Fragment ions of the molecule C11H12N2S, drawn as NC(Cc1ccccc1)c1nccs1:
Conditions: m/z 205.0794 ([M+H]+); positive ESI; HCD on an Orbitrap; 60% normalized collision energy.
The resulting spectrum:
#  mass/charge  Height
1  188.0537  205
2  187.0459  25
3  186.0381  145
4  173.0301  486
5  155.0735  39
6  154.0657  66
7  147.0268  58
8  130.0655  97
9  128.0624  72
10  120.0811  209
11  115.0546  56
12  103.0545  390
13  93.0701  34
14  91.0545  36
15  86.0061  332
16  58.9951  999
17  57.9873  45
